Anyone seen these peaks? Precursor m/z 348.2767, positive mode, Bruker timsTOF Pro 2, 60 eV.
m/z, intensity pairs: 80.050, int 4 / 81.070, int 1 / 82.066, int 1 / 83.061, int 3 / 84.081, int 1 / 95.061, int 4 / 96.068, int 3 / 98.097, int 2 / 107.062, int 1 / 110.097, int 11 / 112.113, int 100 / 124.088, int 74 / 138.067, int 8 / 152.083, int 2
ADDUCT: [M+H]+
NEUTRAL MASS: 347.2685
PRECURSOR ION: C19H34N5O+
FRAGMENTS: 138.067 C6H8N3O+, 124.088 C6H10N3+, 112.113 C7H14N+, 110.097 C7H12N+, 95.061 C5H7N2+
FORMULA: C19H33N5O
RDBE: 6
GROUPS: amide; tertiary amine; piperidine; pyrazole
SMILES: Cc1cc(NC(=O)CN2CCCC(CN3CCCCCC3)C2)n(C)n1
